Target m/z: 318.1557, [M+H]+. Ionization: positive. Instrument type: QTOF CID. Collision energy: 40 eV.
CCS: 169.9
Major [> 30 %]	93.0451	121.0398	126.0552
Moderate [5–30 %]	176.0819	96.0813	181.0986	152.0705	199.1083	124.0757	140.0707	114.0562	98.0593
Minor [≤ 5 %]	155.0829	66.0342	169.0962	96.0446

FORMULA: C15H19N5O3
RDBE: 9
GROUPS: amide, lactam
SMILES: CNC(=O)C1CC(=O)N(C2CN(C(=O)c3cnc(C)cn3)C2)C1
